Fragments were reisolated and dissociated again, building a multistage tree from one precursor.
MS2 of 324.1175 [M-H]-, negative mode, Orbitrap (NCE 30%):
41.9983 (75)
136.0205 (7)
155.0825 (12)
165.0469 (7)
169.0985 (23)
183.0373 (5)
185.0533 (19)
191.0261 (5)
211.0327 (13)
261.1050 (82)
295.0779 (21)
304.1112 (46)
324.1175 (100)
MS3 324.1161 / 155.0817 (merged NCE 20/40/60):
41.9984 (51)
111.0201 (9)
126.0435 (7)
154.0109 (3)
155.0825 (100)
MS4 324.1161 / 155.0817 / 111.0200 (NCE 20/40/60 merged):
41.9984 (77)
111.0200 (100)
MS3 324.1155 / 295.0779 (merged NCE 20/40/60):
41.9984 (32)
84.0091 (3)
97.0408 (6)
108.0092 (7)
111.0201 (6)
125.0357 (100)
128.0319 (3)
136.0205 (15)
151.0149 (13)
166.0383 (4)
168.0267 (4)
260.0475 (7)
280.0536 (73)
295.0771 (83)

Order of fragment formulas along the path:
C15H16F2N3O3-, minus C8H5F2NO gives C7H11N2O2-, minus C3H8 gives C4H3N2O2-
C15H16F2N3O3-, minus C2H5 gives C13H11F2N3O3-
Q: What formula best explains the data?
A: C15H17F2N3O3
Q: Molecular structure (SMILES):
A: CCC1(CC)NC(=O)N(CC(=O)Nc2ccc(F)cc2F)C1=O
Q: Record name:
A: 2-(4,4-diethyl-2,5-dioxoimidazolidin-1-yl)-N-(2,4-difluorophenyl)acetamide
